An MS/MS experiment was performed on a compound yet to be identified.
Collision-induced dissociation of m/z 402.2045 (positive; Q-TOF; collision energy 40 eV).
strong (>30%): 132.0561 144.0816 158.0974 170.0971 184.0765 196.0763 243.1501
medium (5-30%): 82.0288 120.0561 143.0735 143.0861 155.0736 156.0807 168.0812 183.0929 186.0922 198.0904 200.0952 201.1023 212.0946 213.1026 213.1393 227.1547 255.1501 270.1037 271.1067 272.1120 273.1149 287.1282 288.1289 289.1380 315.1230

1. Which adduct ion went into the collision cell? [M+H]+
2. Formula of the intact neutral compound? C22H23N7O
3. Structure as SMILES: n1nc(C(=O)NCCC)c(C)n1-c1cccc2c1CCN(c1ncccc1C#N)C2
